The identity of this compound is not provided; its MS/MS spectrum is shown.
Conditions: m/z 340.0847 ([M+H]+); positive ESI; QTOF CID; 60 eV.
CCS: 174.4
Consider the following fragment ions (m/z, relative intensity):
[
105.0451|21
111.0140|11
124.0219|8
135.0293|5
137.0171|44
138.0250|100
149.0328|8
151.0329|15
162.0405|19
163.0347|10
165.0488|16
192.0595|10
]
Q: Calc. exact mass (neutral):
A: 339.0766
Q: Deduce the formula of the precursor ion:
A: C14H13F3N5S+
Q: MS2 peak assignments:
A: 165.0488 C8H9N2S+, 162.0405 C6H5F3N2+, 151.0329 C7H7N2S+
Q: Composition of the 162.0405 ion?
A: C6H5F3N2+
Q: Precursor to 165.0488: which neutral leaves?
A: C6H4F3N3
Q: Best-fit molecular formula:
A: C14H12F3N5S
Q: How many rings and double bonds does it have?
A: 10
Q: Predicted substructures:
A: aniline nitrogen; thiophene; pyrimidine; trifluoromethyl
Q: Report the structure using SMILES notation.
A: Cc1nc(NCc2ncc(C(F)(F)F)cn2)c2c(C)csc2n1
